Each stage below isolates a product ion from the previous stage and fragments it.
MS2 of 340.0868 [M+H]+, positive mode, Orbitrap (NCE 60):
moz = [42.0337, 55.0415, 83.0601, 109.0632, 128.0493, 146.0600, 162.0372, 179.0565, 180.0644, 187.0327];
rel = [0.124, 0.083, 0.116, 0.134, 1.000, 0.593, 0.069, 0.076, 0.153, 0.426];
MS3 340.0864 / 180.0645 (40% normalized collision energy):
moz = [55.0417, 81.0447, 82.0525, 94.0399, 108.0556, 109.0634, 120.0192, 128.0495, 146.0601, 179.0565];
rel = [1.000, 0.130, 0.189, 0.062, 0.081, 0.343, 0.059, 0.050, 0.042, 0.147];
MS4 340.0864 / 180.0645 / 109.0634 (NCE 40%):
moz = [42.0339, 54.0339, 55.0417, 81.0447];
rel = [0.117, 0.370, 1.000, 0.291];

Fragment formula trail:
C16H14N5O2S+, minus C9H6NS gives C7H8N4O2+
1. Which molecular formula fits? C16H13N5O2S
2. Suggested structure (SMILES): Cn1c(Sc2ccc3ccccc3n2)nc2c1c(=O)[nH]c(=O)n2C
